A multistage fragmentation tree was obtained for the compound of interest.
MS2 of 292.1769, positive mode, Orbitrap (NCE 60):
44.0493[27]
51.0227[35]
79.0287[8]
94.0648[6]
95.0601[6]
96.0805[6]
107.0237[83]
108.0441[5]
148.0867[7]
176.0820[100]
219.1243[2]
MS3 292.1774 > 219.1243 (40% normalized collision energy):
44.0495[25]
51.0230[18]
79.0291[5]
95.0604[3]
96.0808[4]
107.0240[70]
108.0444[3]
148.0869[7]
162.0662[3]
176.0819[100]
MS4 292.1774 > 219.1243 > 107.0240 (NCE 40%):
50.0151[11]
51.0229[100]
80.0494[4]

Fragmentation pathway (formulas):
C14H22N5O2+ -(C3H7NO)-> C11H15N4O+ -(C6H12N2)-> C5H3N2O+
ADDUCT	[M+H]+
FORMULA	C14H21N5O2
SMILES	CN(C)C(=O)CN1CCC(NC(=O)c2ccnnc2)CC1
